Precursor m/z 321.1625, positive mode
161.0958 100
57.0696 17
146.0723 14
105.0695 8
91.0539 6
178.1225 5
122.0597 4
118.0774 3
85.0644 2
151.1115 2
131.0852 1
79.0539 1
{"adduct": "[M+H]+", "formula": "C17H24N2O2S", "fragments": "161.0958 C11H13O+; 146.0723 C10H10O+; 57.0696 C4H9+", "smiles": "CC(C)(C)c1ccc(C(=O)NC(=S)NCC2CCCO2)cc1", "instrument": "Orbitrap ID-X", "collision_energy": "NCE 60"}
